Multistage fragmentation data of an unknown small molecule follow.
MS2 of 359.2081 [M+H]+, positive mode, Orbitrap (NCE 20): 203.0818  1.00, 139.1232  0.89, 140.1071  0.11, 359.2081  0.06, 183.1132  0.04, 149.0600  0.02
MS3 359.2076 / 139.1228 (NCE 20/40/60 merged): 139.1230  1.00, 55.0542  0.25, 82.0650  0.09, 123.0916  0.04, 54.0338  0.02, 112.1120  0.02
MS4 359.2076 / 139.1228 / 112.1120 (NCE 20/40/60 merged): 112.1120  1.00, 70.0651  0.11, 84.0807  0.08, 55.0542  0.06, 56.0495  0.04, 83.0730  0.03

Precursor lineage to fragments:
C19H27N4O3+, minus C11H12N2O3 gives C8H15N2+, minus CHN gives C7H14N+
FORMULA	C19H26N4O3
NAME	1-methyl-4-oxo-N-[2-(2-oxopiperidin-1-yl)propyl]-2,3,4,5-tetrahydro-1H-1,5-benzodiazepine-7-carboxamide
SMILES	CC(CNC(=O)c1ccc2c(c1)NC(=O)CCN2C)N1CCCCC1=O
